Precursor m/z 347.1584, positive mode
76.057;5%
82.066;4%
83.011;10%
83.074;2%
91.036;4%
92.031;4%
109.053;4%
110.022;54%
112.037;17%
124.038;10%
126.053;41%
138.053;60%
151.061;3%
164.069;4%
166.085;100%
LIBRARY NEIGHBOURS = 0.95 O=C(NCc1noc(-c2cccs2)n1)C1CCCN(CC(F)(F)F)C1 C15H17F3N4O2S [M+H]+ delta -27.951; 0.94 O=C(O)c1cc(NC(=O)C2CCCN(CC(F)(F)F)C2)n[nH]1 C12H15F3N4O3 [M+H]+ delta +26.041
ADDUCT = [M+H]+
NEUTRAL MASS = 346.1504
FORMULA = C16H21F3N2O3
SMILES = FC(F)(F)CN1CCCC(C(=O)N2CCOC(c3ccco3)C2)C1
INSTRUMENT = Bruker timsTOF Pro 2
COLLISION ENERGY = 60 eV
CCS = 174.2
